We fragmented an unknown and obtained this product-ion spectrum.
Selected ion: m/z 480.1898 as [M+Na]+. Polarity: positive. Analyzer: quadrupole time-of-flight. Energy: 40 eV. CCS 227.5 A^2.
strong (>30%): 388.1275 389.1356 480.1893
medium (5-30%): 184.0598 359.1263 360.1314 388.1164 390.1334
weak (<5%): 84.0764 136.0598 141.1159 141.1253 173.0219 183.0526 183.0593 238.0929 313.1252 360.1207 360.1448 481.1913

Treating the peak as [M+Na]+ leaves a neutral of 480.1898 - 22.9892 = 457.2006 Da.
Mass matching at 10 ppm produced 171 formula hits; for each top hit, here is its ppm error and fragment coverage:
C27H27N3O4 +0.9 ppm, 97%
C22H30F3N3O2S -1.1 ppm, 93%
C21H33Cl2N5O2 -1.2 ppm, 91%
C24H28FN3O5 -1.6 ppm, 93%
C28H23N7 -2.0 ppm, 87%
C27H27N3O4 explains the most fragment signal, so it is taken as the formula (+0.9 ppm, 16 rings plus double bonds).
MS2 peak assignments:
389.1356 C20H20N3NaO4+, loss of C7H7
388.1275 C20H19N3NaO4+, loss of toluene (C7H8)
360.1314 C19H19N3NaO3+, loss of C8H8O
238.0929 C12H13N3NaO+, loss of C15H14O3
173.0219 C8H6NaO3+, loss of C19H21N3O
Substructures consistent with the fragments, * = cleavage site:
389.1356 *Oc1ccc(C(=O)N2CCC(n3c(=O)[nH]c4ccccc43)CC2)cc1OC
388.1275 *Oc1ccc(C(=O)N2CCC(n3c(=O)[nH]c4ccccc43)CC2)cc1OC
238.0929 *N1CCC(n2c(=O)[nH]c3ccccc32)CC1
173.0219 *Oc1ccc(C(*)=O)cc1OC
Confirmed: COc1cc(C(=O)N2CCC(n3c(=O)[nH]c4ccccc43)CC2)ccc1OCc1ccccc1 (C27H27N3O4).
